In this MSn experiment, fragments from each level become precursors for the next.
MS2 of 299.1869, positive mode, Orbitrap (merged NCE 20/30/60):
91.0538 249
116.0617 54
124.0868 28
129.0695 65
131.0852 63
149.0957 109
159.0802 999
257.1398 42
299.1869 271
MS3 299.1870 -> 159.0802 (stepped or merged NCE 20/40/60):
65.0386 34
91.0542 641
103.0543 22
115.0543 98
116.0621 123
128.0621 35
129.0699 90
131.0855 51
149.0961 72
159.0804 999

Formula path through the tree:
C17H23N4O+ -(C6H12N4)-> C11H11O+
What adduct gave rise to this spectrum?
[M+H]+
Neutral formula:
C17H22N4O
In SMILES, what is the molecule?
CC(C)n1cnnc1CNC(=O)c1ccc2c(c1)CCCC2
